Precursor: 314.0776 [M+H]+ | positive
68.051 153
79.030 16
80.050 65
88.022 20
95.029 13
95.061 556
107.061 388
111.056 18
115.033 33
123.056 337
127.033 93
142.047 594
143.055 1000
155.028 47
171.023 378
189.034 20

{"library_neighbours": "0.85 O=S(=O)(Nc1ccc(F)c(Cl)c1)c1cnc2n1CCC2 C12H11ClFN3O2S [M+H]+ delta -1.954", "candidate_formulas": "C9H17Cl2N5O3 (-1.7 ppm), C13H13F2N3O2S (+2.1 ppm), C7H15F4N3O4S (-5.2 ppm), C14H12N5O2P (-8.1 ppm), C13H10F3N3O3 (+9.3 ppm); 58 CHNOPSFCl formulas within 10 ppm", "formula": "C13H13F2N3O2S", "fragments": "171.023 C6H7N2O2S+, 142.047 C7H6F2N+, 95.061 C5H7N2+", "smiles": "CN(c1cc(F)ccc1F)S(=O)(=O)c1cnc2n1CCC2", "instrument": "Bruker timsTOF Pro 2", "collision_energy": "40 eV", "ccs": "166.4"}
